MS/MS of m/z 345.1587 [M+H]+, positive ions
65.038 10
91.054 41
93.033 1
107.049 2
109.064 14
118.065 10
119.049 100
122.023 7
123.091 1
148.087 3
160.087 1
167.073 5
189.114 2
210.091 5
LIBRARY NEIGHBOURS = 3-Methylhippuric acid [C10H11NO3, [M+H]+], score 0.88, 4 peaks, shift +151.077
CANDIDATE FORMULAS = C19H24ClF3 (-1.3 ppm), C9H25ClN8O2S (+1.3 ppm), C22H20N2O2 (-3.1 ppm); 30 CHNOPSFCl formulas within 5 ppm
FORMULA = C22H20N2O2
FRAGMENTS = 119.049 C8H7O+; 91.054 C7H7+; 65.038 C5H5+
GROUPS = amide, benzene ring, furan
SMILES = N1=C(c2ccc(C)cc2)CC(c2ccco2)N1C(=O)c1ccccc1C
NAME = 5-(2-furyl)-1-(2-methylbenzoyl)-3-(4-methylphenyl)-4,5-dihydro-1H-pyrazole
INSTRUMENT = Orbitrap ID-X
COLLISION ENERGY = 60% (normalized)
